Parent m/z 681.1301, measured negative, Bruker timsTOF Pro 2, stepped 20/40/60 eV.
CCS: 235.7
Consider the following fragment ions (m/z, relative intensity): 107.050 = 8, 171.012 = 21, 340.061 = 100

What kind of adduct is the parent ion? [2M-H]-
Suggest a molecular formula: C13H15N3O6S
Double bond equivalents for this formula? 8
What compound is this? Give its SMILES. COc1cc(C(=O)O)ccc1S(=O)(=O)NCCc1nc(C)no1
